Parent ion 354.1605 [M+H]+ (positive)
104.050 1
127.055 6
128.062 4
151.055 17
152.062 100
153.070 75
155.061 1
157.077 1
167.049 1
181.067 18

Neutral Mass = 353.1528
Candidate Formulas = C10H18F3N9O2 (-0.9 ppm), C23H19N3O (+1.2 ppm), C10H24ClN9OS (+5.4 ppm), C12H21F2N5O5 (+6.1 ppm), C12H25Cl2N7O (+9.8 ppm); 53 CHNOPSFCl formulas within 10 ppm
Formula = C23H19N3O
Groups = amide, benzene ring, pyrazole
Smiles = Cc1n[nH]c(-c2ccccc2)c1NC(=O)c1ccc(-c2ccccc2)cc1
Name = N-(3-methyl-5-phenyl-1H-pyrazol-4-yl)-[1,1'-biphenyl]-4-carboxamide
Instrument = Bruker timsTOF Pro 2
Collision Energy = 60 eV
Ccs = 199.5
